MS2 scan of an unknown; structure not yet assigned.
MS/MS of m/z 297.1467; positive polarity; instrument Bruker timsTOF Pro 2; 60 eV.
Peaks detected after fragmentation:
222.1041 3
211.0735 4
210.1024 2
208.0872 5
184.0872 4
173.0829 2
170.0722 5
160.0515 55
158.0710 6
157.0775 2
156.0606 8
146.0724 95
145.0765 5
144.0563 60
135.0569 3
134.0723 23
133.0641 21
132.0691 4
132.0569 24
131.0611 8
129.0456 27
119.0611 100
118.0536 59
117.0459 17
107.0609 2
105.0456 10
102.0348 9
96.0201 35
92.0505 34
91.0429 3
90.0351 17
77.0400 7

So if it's [M+H]+, the molecule itself is 297.1467 - 1.0073 = 296.1394 Da.
My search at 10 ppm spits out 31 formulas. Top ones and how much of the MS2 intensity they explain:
C12H17FN6O2 -0.9 ppm, 97%
C13H21N4O2P -2.7 ppm, 95%
C15H16N6O +2.9 ppm, 98%
C12H20N6OS -8.5 ppm, 96%
Taking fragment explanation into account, C15H16N6O ranks highest (+2.9 ppm; RDBE 11).
The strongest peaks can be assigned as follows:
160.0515 C8H6N3O+, loss of C7H11N3
146.0724 C8H8N3+, loss of C7H9N3O
144.0563 C8H6N3+, loss of C7H11N3O
119.0611 C7H7N2+, loss of C8H10N4O
118.0536 C7H6N2+, loss of C8H11N4O
On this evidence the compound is N-(1-cyclopentyl-1H-1,3-benzodiazol-2-yl)-1H-1,2,3-triazole-4-carboxamide (C15H16N6O), SMILES O=C(Nc1nc2ccccc2n1C1CCCC1)c1c[nH]nn1.
